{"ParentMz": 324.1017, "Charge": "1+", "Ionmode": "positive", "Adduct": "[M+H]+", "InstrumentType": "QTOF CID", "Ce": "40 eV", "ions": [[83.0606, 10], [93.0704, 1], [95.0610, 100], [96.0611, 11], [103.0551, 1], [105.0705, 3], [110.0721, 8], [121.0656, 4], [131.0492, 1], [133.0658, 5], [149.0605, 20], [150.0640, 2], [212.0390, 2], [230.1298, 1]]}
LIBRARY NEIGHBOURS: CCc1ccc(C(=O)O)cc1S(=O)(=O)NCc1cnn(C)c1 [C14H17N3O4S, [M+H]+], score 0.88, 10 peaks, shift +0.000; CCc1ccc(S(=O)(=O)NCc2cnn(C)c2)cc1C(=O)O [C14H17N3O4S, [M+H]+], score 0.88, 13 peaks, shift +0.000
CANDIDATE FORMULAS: C14H17N3O4S (+1.4 ppm), C17H16F3NS (-3.5 ppm), C10H16F2N5O3P (-4.5 ppm), C7H20ClFN5O4P (+5.8 ppm), C10H19ClN5O3P (+9.3 ppm); 63 CHNOPSFCl formulas within 10 ppm
FORMULA: C14H17N3O4S
FRAGMENTS: 149.0605 C9H9O2+; 133.0658 C9H9O+; 110.0721 C5H8N3+; 95.0610 C5H7N2+; 83.0606 C4H7N2+
SMILES: Cc1cc(C(=O)O)cc(S(=O)(=O)NCc2cnn(C)c2)c1C
